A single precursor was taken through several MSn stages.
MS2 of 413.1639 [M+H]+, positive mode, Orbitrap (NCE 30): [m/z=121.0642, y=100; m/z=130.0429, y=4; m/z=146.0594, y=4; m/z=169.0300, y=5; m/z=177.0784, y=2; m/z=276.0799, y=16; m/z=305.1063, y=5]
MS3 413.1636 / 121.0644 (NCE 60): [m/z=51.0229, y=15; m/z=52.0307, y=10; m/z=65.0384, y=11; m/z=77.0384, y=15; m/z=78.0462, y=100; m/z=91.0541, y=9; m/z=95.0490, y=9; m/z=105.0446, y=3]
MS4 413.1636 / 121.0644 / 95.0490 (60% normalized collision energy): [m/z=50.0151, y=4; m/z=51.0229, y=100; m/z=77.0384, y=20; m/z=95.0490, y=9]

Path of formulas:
C21H25N4O3S+, minus C13H16N4O2S gives C8H9O+, minus C2H2 gives C6H7O+
Q: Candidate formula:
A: C21H24N4O3S
Q: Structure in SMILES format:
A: c1(C)ccccc1OCc1nnc(SCC(=O)NCc2ccc(OC)cc2)n1C
